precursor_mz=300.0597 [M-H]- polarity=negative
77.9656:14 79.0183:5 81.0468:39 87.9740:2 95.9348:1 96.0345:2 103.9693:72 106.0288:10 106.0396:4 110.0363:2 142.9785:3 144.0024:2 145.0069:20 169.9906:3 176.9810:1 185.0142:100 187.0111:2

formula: C10H15N5O2S2
fragments: 145.0069 C4H5N2O2S-, 81.0468 C4H5N2-, 77.9656 NO2S-
smiles: Cn1cc(S(=O)(=O)Nc2nnc(C(C)(C)C)s2)cn1
name: N-(5-tert-butyl-1,3,4-thiadiazol-2-yl)-1-methyl-1H-pyrazole-4-sulfonamide
instrument: Bruker timsTOF Pro 2
collision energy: 60 eV
ccs: 170.4
